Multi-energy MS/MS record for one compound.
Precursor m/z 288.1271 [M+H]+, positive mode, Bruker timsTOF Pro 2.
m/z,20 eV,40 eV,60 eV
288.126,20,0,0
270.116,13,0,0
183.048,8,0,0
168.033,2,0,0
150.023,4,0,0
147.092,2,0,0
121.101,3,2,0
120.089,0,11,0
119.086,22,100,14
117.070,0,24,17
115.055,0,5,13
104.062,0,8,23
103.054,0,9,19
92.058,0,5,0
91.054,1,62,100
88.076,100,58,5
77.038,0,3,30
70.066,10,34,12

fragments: 270.116 C13H20NO3S+, 119.086 C9H11+, 117.070 C9H9+, 104.062 C8H8+, 103.054 C8H7+, 88.076 C4H10NO+, 77.038 C6H5+, 70.066 C4H8N+
formula: C13H21NO4S
smiles: Cc1cc(C)c(S(=O)(=O)N(CCO)CCO)cc1C
